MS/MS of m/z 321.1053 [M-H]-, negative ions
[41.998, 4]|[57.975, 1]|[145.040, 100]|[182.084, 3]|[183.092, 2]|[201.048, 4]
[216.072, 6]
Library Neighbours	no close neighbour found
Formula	C19H18N2OS
Diagnostic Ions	41.998 = cyanate
Name	INH6
Smiles	Cc1cc(C)c(-c2csc(NC(=O)c3ccccc3)n2)c(C)c1
Instrument	Orbitrap ID-X
Collision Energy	NCE 60
